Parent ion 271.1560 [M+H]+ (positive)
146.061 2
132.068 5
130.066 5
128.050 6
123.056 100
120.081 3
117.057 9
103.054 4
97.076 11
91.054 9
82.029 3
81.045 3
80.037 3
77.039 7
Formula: C15H18N4O
Diagnostic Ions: 91.054 = benzyl/tropylium; 77.039 = phenyl
Groups: amide; secondary amine; benzene ring; pyrazole
Smiles: c1(C)cc(C(=O)Nc2ccc3c(c2)CNCC3)n(C)n1
Instrument: Bruker timsTOF Pro 2
Collision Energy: 60 eV
Ccs: 180.6
